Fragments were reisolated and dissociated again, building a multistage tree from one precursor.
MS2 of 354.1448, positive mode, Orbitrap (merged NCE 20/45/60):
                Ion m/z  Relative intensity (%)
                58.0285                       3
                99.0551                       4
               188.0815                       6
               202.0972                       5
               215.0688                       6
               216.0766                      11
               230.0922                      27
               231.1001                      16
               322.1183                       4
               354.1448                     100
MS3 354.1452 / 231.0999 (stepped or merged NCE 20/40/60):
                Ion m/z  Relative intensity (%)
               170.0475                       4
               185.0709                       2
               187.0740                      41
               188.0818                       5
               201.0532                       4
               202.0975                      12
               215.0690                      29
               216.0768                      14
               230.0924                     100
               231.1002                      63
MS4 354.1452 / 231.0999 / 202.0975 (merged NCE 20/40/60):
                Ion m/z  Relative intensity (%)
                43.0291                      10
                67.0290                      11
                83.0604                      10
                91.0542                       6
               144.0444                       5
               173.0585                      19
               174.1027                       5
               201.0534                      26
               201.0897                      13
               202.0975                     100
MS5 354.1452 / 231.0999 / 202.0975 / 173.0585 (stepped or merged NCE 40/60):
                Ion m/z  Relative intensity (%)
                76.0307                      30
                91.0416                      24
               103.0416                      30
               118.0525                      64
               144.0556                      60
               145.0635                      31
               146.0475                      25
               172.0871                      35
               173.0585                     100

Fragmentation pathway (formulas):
C19H20N3O4+, minus C7H7O2 gives C12H13N3O2+, minus CHO gives C11H12N3O+, minus C2H5 gives C9H7N3O+
Question: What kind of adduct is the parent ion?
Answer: [M+H]+
Question: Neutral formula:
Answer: C19H19N3O4
Question: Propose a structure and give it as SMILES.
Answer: COc1cccc(Oc2c(C)nc(N)nc2-c2ccc(OC)cc2O)c1
